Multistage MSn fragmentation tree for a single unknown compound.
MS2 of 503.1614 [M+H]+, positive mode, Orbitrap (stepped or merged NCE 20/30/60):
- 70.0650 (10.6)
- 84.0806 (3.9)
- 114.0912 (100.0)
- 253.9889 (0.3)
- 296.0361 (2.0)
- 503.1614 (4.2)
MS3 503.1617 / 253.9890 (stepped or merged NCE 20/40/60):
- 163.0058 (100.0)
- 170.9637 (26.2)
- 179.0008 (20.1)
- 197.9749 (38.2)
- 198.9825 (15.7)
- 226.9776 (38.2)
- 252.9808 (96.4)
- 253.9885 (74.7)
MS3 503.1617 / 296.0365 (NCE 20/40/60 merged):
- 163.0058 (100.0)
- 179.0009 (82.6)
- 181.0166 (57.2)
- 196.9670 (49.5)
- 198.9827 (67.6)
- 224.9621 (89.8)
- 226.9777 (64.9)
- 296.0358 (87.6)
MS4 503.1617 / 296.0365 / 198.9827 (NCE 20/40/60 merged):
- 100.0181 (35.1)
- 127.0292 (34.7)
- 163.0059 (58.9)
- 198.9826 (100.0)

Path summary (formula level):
C25H29Cl2N4O3+, minus C15H23NO2 gives C10H6Cl2N3O+
C25H29Cl2N4O3+, minus C12H17NO2 gives C13H12Cl2N3O+, minus C5H7NO gives C8H5Cl2N2+
1. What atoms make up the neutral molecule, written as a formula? C25H28Cl2N4O3
2. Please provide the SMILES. CCCC(NC(=O)C(C#N)=Cc1nc(Cl)ccc1Cl)c1ccc(OCCN2CCOCC2)cc1
